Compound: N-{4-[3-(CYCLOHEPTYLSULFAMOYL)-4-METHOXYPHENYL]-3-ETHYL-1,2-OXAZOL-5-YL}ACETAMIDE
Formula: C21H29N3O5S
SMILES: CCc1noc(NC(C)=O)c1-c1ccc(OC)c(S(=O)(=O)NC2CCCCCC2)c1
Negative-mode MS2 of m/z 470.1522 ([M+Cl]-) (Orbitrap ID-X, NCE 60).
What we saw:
strong [over 30%]: 293.0957 / 267.0925 / 176.0742 / 123.0081 / 41.9980 | medium [5 to 30%]: 362.1171 / 349.1580 / 334.1346 / 305.0956 / 295.0875 / 283.0876 / 202.0735 / 159.0682 / 139.0031 / 64.9697 / 63.9618
